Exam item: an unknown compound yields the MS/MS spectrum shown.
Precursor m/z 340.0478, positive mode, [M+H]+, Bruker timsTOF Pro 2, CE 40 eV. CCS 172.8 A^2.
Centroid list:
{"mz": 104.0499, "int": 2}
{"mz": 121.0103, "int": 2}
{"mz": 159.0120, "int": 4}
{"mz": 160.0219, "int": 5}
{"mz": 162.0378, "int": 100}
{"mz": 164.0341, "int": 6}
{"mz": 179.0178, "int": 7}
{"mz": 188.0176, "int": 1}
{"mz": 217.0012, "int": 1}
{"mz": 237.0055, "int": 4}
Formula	C13H8F3N5OS
Smiles	c1(-c2ncc(C(=O)Nc3nnc(C(F)(F)F)[nH]3)s2)ccccc1
